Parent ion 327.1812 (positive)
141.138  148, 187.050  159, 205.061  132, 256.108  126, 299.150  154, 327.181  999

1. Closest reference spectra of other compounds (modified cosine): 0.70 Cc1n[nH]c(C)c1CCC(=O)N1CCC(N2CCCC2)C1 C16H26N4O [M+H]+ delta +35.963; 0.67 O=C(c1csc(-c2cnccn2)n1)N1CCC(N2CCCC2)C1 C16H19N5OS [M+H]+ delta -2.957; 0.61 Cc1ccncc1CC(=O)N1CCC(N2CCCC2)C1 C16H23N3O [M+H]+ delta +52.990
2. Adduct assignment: [M+H]+
3. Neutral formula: C18H22N4O2
4. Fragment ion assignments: 299.150 C16H19N4O2+; 256.108 C14H14N3O2+; 187.050 C10H7N2O2+; 141.138 C8H17N2+
5. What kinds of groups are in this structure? amide; tertiary amine; pyridine; pyrrolidine
6. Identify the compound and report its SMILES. c1[nH]c2nc(C)ccc2c(=O)c1C(=O)N1CCC(N2CCCC2)C1
7. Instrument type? Orbitrap ID-X
8. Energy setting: NCE 20%
